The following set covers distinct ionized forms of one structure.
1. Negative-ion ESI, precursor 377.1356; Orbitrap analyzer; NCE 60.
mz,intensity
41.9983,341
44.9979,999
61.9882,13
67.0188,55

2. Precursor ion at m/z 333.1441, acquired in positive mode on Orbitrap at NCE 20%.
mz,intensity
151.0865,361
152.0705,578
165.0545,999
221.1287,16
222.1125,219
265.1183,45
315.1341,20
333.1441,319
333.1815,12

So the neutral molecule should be 332.1374 from 377.1356 as [M+HCOO]-, 332.1368 from 333.1441 as [M+H]+.
MolecularFormula: C17H20N2O5
Fragment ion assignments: from the [M+HCOO]- precursor, 67.0188 C4H3O-; 41.9983 CNO-
Name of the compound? N-{3-[(3,5-dimethoxybenzoyl)amino]propyl}-2-furamide
Putative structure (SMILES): COc1cc(OC)cc(C(=O)NCCCNC(=O)c2ccco2)c1
